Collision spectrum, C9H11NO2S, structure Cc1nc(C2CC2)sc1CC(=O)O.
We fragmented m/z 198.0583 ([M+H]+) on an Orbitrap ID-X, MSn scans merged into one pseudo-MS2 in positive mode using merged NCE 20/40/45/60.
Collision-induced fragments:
- strong [30-100%]: 44.9794 85.0106 138.0372 152.0528 153.0606
- medium [5-30%]: 41.0386 58.9950 68.0494 70.9949 84.0028 125.0294 180.0478 198.0582
- weak [0-5%]: 53.0385 57.9871 118.0651 124.0216 126.0372 136.0215 137.0294
